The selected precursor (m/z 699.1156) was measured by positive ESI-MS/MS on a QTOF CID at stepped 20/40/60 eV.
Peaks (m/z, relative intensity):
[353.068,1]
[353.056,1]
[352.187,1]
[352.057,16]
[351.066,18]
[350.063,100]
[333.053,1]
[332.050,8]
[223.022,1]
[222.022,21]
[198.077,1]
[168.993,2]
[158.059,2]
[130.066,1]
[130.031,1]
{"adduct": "[2M+H]+", "neutral_mass": "349.0555", "fragments": "222.022 C10H8NO3S+", "formula": "C15H15N3O3S2", "rdbe": "10", "smiles": "C#CCNS(=O)(=O)c1cccc(C(=O)Nc2nc(C)c(C)s2)c1", "name": "N-(4,5-dimethyl-1,3-thiazol-2-yl)-3-[(prop-2-yn-1-yl)sulfamoyl]benzamide"}
